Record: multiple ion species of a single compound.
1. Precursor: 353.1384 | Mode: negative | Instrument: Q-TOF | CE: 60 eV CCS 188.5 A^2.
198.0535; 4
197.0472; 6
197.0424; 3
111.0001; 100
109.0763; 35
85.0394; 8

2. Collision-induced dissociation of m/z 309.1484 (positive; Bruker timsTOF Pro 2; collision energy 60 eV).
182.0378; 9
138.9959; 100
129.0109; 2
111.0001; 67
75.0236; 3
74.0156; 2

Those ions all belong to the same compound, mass 308.1402 from 353.1384 as [M+HCOO]-, 308.1411 from 309.1484 as [M+H]+.
So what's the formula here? C15H21ClN4O. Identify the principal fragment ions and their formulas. from the [M+HCOO]- precursor, 111.0001 C6H4Cl-; 109.0763 C6H9N2-. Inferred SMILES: NC(=NCCNC(=O)c1ccc(Cl)cc1)NCC1CCC1. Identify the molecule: N-[2-({amino[(cyclobutylmethyl)amino]methylidene}amino)ethyl]-4-chlorobenzamide.
